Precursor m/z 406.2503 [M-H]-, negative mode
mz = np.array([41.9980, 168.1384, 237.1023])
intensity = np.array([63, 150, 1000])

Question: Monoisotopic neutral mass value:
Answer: 407.2573
Question: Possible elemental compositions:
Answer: C16H35FN7O2P (+0.5 ppm), C25H33N3O2 (+0.7 ppm), C22H37ClF3N (+2.2 ppm); 19 CHNOPSFCl formulas within 5 ppm
Question: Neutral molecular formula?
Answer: C25H33N3O2
Question: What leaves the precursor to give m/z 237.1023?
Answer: C10H19NO
Question: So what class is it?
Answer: Organic acids and derivatives / Carboxylic acids and derivatives
Question: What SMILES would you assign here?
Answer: CC(C)C1CCC(C(=O)NC(Cc2ccccc2)C(=O)NCc2cccnc2)CC1
Question: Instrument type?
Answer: Orbitrap ID-X
Question: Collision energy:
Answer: 30% (normalized)
